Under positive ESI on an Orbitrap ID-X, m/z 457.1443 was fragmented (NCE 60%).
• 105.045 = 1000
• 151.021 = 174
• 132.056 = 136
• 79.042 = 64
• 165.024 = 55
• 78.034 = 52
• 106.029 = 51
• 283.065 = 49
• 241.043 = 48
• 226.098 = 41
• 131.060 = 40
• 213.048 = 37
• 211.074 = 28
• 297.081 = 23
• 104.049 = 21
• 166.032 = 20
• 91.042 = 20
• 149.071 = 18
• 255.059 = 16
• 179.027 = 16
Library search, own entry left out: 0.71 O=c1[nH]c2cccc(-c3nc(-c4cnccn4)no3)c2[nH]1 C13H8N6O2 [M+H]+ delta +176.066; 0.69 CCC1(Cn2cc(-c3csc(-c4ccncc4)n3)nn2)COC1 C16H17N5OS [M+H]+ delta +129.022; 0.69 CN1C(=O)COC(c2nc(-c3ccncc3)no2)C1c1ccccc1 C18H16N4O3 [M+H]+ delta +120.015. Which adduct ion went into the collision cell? [M+H]+. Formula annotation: C24H20N6O2S. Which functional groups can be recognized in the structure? methoxy, thioether, benzene ring, pyridine. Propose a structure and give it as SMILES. COc1ccc(-n2c(SCc3nc(-c4ccc(C)cc4)no3)nnc2-c2ccncc2)cc1. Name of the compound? JW74.
